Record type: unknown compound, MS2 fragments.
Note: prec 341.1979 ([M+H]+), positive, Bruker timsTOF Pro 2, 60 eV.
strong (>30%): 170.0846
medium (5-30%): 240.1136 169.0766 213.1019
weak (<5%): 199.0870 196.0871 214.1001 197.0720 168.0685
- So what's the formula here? C19H24N4O2
- Structure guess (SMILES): c1cnccc1Nc1ccc(C(=O)NC(C)C(=O)NC(C)CC)cc1
